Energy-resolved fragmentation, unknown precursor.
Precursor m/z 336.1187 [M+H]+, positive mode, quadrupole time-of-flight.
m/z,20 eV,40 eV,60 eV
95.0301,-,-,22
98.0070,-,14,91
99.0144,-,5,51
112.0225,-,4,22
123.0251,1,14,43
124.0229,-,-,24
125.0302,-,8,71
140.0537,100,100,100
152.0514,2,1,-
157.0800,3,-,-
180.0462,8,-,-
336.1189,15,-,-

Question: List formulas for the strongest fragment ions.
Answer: 123.0251 C7H4FO+; 95.0301 C6H4F+
Question: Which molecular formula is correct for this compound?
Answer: C16H18FN3O2S
Question: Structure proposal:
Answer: CCC(C)(NC(=O)CNC(=O)c1cccc(F)c1)c1nccs1
Question: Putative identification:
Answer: 2-[(3-fluorophenyl)formamido]-N-[2-(1,3-thiazol-2-yl)butan-2-yl]acetamide
